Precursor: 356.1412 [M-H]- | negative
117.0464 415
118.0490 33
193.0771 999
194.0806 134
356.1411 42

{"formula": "C22H19N3O2", "name": "4-(1H-1,3-benzodiazol-1-yl)-N-[3-(methoxymethyl)phenyl]benzamide", "smiles": "COCc1cccc(NC(=O)c2ccc(-n3cnc4ccccc43)cc2)c1", "instrument": "Bruker timsTOF Pro 2", "collision_energy": "40 eV", "ccs": "199.5"}
